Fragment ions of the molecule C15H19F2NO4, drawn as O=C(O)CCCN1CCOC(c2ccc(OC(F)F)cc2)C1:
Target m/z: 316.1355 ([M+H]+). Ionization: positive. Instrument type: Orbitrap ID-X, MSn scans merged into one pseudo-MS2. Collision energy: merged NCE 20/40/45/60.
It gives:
43.0177	33	C2H3O+
45.0334	26	C2H5O+
87.0439	60	C4H7O2+
134.0599	21	C8H8NO+
185.0646	25	C9H9F2NO+
198.0724	22	C10H10F2NO+
230.0988	52	C11H14F2NO2+
316.1354	100	C15H20F2NO4+
